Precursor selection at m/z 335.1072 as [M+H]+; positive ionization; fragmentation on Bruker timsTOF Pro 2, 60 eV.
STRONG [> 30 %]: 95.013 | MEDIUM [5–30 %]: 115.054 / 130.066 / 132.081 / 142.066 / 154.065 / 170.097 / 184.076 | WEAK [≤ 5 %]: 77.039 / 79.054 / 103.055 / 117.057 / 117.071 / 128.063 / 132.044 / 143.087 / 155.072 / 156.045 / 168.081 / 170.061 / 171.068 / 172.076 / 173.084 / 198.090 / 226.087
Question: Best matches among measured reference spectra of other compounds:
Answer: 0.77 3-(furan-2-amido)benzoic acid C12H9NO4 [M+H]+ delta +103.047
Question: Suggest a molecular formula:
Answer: C16H18N2O4S
Question: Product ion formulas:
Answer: 184.076 C12H10NO+, 170.097 C12H12N+, 154.065 C11H8N+, 142.066 C10H8N+, 132.081 C9H10N+, 130.066 C9H8N+, 115.054 C9H7+, 95.013 C5H3O2+
Question: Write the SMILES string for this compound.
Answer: CN(C)S(=O)(=O)c1ccc2c(c1)CCCN2C(=O)c1ccco1
